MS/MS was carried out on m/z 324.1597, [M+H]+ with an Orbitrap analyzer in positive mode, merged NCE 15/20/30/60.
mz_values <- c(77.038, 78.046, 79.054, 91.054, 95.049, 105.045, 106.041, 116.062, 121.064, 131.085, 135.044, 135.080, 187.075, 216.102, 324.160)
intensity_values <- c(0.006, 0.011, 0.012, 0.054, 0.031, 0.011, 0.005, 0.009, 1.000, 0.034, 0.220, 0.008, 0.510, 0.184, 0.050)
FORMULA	C20H21NO3
SMILES	COc1ccc(CNC(=O)c2oc3c(C)c(C)ccc3c2C)cc1
